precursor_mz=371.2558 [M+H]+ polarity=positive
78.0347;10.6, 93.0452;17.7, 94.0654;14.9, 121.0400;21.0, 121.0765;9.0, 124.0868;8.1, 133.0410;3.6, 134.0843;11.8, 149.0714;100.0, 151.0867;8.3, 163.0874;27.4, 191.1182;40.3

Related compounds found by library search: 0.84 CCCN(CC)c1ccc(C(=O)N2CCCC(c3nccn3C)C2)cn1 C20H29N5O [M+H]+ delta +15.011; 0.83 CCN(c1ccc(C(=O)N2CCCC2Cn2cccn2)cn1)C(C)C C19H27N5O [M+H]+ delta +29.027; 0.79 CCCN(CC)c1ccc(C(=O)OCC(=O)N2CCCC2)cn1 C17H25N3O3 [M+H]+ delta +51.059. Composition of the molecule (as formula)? C20H30N6O. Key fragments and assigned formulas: 191.1182 C11H15N2O+; 163.0874 C9H11N2O+; 149.0714 C8H9N2O+; 134.0843 C8H10N2+; 121.0400 C6H5N2O+; 94.0654 C6H8N+; 93.0452 C5H5N2+; 78.0347 C5H4N+. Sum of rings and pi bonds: 9. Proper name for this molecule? N-ethyl-5-[4-(5-ethyl-1H-1,2,4-triazol-3-yl)piperidine-1-carbonyl]-N-propylpyridin-2-amine. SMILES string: CCCN(CC)c1ccc(C(=O)N2CCC(c3n[nH]c(CC)n3)CC2)cn1. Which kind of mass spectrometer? Bruker timsTOF Pro 2. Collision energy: 60 eV. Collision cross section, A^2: 207.1.
